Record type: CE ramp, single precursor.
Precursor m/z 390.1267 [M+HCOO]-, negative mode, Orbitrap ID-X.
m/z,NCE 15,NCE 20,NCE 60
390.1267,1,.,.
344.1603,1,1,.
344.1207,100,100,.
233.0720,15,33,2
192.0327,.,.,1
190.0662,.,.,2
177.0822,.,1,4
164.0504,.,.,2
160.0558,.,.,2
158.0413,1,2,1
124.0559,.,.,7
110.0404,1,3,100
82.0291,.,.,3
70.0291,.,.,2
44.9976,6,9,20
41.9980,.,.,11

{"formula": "C18H17F2N3O2", "smiles": "Cc1cc(N2CCC(NC(=O)Nc3ccc(F)cc3)C2=O)ccc1F", "name": "3-[1-(4-FLUORO-3-METHYLPHENYL)-2-OXOPYRROLIDIN-3-YL]-1-(4-FLUOROPHENYL)UREA"}
